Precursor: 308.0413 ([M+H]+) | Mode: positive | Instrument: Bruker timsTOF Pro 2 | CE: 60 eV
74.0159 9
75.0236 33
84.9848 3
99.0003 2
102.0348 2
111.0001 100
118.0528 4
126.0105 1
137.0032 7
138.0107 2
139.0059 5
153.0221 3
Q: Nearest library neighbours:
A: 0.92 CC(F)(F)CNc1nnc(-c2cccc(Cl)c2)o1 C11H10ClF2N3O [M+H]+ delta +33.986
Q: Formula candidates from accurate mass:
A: C11H9ClF3N3O2 (+1.6 ppm), C13H8F2N3O2P (+5.9 ppm), C8H9F4NO7 (+8.2 ppm); 65 CHNOPSFCl formulas within 10 ppm
Q: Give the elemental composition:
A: C11H9ClF3N3O2
Q: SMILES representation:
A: c1c(Cl)cccc1-c1nnc(NCC(O)C(F)(F)F)o1
